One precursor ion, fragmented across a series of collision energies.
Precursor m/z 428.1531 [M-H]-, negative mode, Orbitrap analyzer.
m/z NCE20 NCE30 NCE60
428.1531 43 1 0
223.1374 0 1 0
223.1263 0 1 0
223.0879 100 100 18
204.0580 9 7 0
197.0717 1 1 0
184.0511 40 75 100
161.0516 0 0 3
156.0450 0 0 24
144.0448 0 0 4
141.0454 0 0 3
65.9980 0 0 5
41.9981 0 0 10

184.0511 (C10H6N3O-) becomes the base peak at high energy, while 223.0879 (C14H11N2O-) holds that role at low energy.
FORMULA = C24H20FN5O2
SMILES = N(C(=O)c1ccncc1)c1ccc(C(C)NC(=O)c2cn[nH]c2-c2ccccc2F)cc1
